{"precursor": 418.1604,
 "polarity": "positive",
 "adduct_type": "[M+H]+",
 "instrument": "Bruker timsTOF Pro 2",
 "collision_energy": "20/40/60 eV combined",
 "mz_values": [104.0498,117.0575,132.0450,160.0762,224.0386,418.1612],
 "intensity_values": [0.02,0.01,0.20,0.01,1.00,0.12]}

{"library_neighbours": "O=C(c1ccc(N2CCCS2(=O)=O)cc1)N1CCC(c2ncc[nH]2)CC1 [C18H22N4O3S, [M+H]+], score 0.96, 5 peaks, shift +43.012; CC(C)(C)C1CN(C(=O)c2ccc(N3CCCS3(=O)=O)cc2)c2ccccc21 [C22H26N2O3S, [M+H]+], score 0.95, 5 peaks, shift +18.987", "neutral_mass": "417.1522", "candidate_formulas": "C23H28ClNO2S (+0.5 ppm), C21H24FN3O3S (+2.1 ppm), C15H21F2N7O5 (-9.8 ppm); 149 CHNOPSFCl formulas within 10 ppm", "formula": "C21H24FN3O3S", "precursor_ion": "C21H25FN3O3S+", "fragments": "224.0386 C10H10NO3S+", "rdbe": "11", "smiles": "O=C(c1ccc(N2CCCS2(=O)=O)cc1)N1CCC(Nc2ccc(F)cc2)CC1", "name": "2-(4-{4-[(4-fluorophenyl)amino]piperidine-1-carbonyl}phenyl)-1lambda6,2-thiazolidine-1,1-dione"}
